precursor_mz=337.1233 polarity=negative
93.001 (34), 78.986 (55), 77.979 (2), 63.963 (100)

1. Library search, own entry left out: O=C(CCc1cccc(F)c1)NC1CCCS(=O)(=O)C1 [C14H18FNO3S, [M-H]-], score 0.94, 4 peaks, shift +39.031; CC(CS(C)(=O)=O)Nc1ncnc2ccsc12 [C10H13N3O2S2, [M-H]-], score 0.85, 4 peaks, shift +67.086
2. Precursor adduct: [M-H]-
3. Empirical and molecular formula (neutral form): C16H22N2O4S
4. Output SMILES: CCS(=O)(=O)CCNC(=O)c1ccc(N2CCCCC2=O)cc1
5. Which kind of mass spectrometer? Bruker timsTOF Pro 2
6. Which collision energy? 60 eV
7. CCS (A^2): 188.8
